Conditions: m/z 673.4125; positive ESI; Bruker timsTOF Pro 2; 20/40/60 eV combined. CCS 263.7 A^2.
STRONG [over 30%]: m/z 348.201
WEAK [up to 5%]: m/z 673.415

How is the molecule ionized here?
[2M+Na]+
exact_mass_neutral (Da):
325.2114
What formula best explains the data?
C15H27N5O3
What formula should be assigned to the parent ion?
C30H54N10NaO6+
Assigned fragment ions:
348.201 C15H27N5NaO3+
